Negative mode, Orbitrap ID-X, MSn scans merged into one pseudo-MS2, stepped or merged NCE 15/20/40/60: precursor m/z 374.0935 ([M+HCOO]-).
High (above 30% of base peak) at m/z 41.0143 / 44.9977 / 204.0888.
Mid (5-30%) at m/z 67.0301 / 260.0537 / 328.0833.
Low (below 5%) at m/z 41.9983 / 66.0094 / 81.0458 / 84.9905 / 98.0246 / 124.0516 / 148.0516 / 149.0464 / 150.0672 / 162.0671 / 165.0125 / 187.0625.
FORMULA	C15H15N5O2S
SMILES	Cc1cc(OC2CN(C(=O)Cc3ccsc3)C2)n2ncnc2n1
